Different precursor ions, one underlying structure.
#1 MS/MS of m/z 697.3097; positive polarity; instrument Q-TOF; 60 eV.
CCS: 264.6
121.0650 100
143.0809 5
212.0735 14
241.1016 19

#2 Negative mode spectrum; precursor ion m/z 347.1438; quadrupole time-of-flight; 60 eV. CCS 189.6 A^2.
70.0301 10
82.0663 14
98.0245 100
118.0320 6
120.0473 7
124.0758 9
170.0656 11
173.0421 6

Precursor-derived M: 348.1512 from 697.3097 as [2M+H]+; 348.1511 from 347.1438 as [M-H]-.
1. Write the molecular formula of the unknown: C18H24N2O3S
2. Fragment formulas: from the [2M+H]+ precursor, 212.0735 C10H14NO2S+; 143.0809 C6H11N2O2+; 121.0650 C8H9O+
3. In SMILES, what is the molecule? COc1ccc(CN2CC(C(=O)NC3CCSCC3)CC2=O)cc1
